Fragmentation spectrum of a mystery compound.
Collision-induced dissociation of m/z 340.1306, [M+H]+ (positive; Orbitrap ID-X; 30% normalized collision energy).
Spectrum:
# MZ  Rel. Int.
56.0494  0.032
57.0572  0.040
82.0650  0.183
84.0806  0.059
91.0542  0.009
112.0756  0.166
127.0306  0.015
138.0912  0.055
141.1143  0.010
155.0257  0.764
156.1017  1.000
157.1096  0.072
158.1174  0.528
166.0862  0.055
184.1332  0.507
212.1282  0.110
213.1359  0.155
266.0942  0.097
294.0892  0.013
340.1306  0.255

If [M+H]+ is correct, the neutral compound is 340.1306 - 1.0073 = 339.1233 Da.
31 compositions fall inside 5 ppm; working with C17H22ClNO4 (-1.2 ppm; RDBE 7).
Fragments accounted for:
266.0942 C14H17ClNO2+, loss of C3H6O2
213.1359 C11H19NO3+, loss of C6H4ClO
212.1282 C11H18NO3+, loss of C6H5ClO
184.1332 C10H18NO2+, loss of C7H5ClO2
158.1174 C8H16NO2+, loss of C9H7ClO2
156.1017 C8H14NO2+, loss of C9H9ClO2
155.0257 C8H8ClO+, loss of C9H15NO3
112.0756 C6H10NO+, loss of C11H13ClO3
82.0650 C5H8N+, loss of C12H15ClO4
Here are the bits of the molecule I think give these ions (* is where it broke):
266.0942 *C1CCN(C(=O)C(C)Oc2cccc(Cl)c2)CC1
213.1359 *C(C)C(=O)N1CCC(C(=O)OCC)CC1
212.1282 *C(C)C(=O)N1CCC(C(=O)OCC)CC1
158.1174 *N1CCC(C(=O)OCC)CC1
Conclusion: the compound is CCOC(=O)C1CCN(C(=O)C(C)Oc2cccc(Cl)c2)CC1, formula C17H22ClNO4.
